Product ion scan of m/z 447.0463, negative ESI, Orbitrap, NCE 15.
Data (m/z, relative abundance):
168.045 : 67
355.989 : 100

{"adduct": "[M-H]-", "formula": "C22H17BrN4O2", "smiles": "O=c1[nH]ncc(NN=Cc2c(OCc3ccccc3)ccc3ccccc23)c1Br"}
